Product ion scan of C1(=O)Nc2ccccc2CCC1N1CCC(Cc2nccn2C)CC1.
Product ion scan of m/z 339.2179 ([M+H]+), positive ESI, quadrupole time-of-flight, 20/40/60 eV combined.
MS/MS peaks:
95.0608 7
96.0687 8
109.0767 6
132.0814 10
135.0922 5
163.1236 70
180.1503 9
339.2191 100
